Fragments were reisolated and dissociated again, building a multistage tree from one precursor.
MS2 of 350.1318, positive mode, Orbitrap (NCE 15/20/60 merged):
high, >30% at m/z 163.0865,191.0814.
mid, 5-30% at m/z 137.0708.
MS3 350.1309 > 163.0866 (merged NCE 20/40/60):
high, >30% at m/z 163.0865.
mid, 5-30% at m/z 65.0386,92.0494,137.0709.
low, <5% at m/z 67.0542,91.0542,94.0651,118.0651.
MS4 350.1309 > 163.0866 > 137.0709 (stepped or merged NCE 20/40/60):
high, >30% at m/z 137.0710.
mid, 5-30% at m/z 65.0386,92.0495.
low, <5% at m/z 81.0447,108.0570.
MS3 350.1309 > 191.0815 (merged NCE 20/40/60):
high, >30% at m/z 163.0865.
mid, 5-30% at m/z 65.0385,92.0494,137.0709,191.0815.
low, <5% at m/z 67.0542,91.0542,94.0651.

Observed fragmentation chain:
C17H18F2N3O3+ -(C8H7F2NO2)-> C9H11N2O+ -(C2H2)-> C7H9N2O+
C17H18F2N3O3+ -(C7H7F2NO)-> C10H11N2O2+
adduct	[M+H]+
formula	C17H17F2N3O3
smiles	CC(C(=O)Nc1cccc(OC(F)F)c1)n1nc2c(cc1=O)CCC2
